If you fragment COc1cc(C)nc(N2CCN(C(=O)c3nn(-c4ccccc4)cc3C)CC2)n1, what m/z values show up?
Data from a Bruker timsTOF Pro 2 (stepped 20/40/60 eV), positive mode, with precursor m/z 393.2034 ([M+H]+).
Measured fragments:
77.039	2	C6H5+
104.050	2
117.058	3
128.050	4	C9H6N+
130.066	5
142.053	6	C9H6N2+
184.087	3	C11H10N3+
185.072	100	C11H9N2O+
228.114	3	C13H14N3O+
393.205	52	C21H25N6O2+
CCS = 188.6
